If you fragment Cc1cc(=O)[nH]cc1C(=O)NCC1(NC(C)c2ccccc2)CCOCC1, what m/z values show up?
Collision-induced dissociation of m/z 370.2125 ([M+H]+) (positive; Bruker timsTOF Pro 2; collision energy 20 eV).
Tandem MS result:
<mz_array>97.065 105.070 136.040 219.114 249.124 266.151 370.213</mz_array>
<intensity_array>0.04 0.44 0.07 0.02 0.69 1.00 0.20</intensity_array>
Ion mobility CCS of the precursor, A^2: 192.2
